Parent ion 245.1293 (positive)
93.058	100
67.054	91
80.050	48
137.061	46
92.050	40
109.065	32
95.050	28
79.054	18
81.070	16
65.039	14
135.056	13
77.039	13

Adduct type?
[M+H]+
Which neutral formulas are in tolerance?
C6H18ClFN6O (+2.3 ppm), C12H21O3P (-3.3 ppm), C14H16N2O2 (+3.5 ppm), C11H20ClF3 (+6.0 ppm); 12 CHNOPSFCl formulas within 10 ppm
Candidate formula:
C14H16N2O2
Major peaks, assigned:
137.061 C8H9O2+, 93.058 C6H7N+, 92.050 C6H6N+, 80.050 C5H6N+, 67.054 C5H7+
Propose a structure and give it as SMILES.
Cc1oc(C)c(C(=O)NCc2cccnc2)c1C
Instrument:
Bruker timsTOF Pro 2
Collision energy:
60 eV
CCS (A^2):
163.7
